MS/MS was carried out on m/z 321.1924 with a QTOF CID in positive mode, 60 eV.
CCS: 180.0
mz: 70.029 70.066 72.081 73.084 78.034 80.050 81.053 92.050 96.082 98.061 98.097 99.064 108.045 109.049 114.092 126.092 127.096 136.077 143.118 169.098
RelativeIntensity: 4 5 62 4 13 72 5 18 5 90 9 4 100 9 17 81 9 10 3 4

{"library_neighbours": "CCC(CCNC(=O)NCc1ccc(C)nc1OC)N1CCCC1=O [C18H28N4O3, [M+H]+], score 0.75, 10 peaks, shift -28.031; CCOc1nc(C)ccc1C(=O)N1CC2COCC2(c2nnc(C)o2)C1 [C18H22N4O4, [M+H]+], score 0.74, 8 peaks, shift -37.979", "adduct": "[M+H]+", "neutral_mass": "320.1848", "candidate_formulas": "C16H24N4O3 (+0.9 ppm), C9H24N10OS (-1.3 ppm), C11H24F4N4O2 (+4.9 ppm); 19 CHNOPSFCl formulas within 10 ppm", "formula": "C16H24N4O3", "precursor_ion": "C16H25N4O3+", "fragments": "126.092 C7H12NO+; 108.045 C6H6NO+; 98.061 C5H8NO+", "groups": "amide; urea; pyridine; pyrrolidine", "smiles": "c1ccnc(OCC)c1CNC(=O)NCCC(=O)N1CCCC1", "name": "1-[(2-ethoxypyridin-3-yl)methyl]-3-[3-oxo-3-(pyrrolidin-1-yl)propyl]urea"}
